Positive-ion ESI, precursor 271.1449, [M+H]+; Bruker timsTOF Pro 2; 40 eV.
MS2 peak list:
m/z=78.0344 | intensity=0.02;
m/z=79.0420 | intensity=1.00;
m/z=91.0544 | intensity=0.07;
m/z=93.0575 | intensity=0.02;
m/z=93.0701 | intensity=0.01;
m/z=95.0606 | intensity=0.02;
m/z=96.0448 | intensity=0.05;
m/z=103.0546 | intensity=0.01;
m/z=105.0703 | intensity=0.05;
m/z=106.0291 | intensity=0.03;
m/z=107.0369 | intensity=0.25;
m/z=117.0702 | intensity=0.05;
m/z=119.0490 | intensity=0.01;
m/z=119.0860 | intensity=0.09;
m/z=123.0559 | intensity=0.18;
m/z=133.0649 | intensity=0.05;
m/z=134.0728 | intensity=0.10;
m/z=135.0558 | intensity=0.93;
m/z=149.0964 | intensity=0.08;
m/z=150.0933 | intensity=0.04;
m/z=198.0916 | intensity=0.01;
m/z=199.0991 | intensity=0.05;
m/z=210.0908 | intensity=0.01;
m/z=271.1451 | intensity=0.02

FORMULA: C16H18N2O2
GROUPS: amide; methoxy; benzene ring; pyridine
SMILES: COc1ccc(C)cc1CCNC(=O)c1ccncc1
NAME: N-[2-(2-methoxy-5-methylphenyl)ethyl]pyridine-4-carboxamide
